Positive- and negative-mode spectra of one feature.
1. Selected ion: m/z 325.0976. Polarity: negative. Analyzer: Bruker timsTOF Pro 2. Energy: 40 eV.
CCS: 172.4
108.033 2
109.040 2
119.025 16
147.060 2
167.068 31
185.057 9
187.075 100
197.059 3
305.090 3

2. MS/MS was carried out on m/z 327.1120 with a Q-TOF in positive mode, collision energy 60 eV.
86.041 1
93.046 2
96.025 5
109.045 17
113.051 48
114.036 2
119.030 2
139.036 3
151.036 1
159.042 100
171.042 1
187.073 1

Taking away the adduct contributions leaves 326.1049 from 325.0976 as [M-H]-, 326.1047 from 327.1120 as [M+H]+.
What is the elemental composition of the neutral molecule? C16H14F4N2O. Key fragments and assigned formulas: from the [M-H]- precursor, 197.059 C11H8F3-, 185.057 C10H8F3-, 167.068 C10H9F2-, 119.025 C6H3N2O-. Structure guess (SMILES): CC(C)(C(=O)Nc1ccncc1F)c1cccc(C(F)(F)F)c1.
